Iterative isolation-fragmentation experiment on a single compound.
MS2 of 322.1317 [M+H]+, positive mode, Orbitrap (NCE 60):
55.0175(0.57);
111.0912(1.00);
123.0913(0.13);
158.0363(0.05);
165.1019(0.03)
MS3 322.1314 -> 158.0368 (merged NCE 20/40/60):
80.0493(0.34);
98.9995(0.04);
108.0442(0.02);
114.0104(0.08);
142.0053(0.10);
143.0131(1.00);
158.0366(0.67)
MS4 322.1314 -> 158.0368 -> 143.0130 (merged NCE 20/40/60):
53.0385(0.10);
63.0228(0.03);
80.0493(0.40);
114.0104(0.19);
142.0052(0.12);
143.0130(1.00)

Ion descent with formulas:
C16H21ClN3O2+ -(C9H12N2O)-> C7H9ClNO+ -(CH3)-> C6H6ClNO+
Formula	C16H20ClN3O2
Smiles	COc1ccc(Cl)cc1NC(=O)CCn1nc(C)c(C)c1C
